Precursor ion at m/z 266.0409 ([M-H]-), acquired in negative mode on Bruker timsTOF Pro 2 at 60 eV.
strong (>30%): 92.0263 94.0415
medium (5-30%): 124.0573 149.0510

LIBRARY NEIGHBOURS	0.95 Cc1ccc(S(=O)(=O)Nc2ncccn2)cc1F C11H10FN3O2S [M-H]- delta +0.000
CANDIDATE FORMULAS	C9H4F3N7 (+0.6 ppm), C11H10FN3O2S (+1.5 ppm), C6H5F4N7O (-3.7 ppm), C16H7F2NO (-5.2 ppm), C11H5N7O2 (-8.6 ppm); 33 CHNOPSFCl formulas within 10 ppm
FORMULA	C11H10FN3O2S
FRAGMENTS	94.0415 C4H4N3-
RDBE	8
GROUPS	sulfonamide; benzene ring; pyrimidine; aryl fluoride
SMILES	Cc1cc(F)cc(S(=O)(=O)Nc2ncccn2)c1
NAME	3-fluoro-5-methyl-N-(pyrimidin-2-yl)benzene-1-sulfonamide
